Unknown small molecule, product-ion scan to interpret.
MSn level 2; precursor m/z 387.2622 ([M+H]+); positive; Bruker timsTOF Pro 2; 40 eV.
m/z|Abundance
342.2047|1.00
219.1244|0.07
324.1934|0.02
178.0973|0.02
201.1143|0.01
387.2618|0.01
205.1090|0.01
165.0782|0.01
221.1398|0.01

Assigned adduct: [M+H]+. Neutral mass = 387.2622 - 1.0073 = 386.2549 Da.
Of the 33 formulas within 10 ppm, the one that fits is C19H30N8O (+1.7 ppm, RDBE 9).
Consistent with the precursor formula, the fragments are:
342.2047 C17H24N7O+, loss of dimethylamine or ethylamine (C2H7N)
219.1244 C11H15N4O+, loss of C8H16N4
Answer: C19H30N8O, CN(C)CC1CC(O)CN1c1cc(N2CCN(c3cnn(C)c3)CC2)ncn1
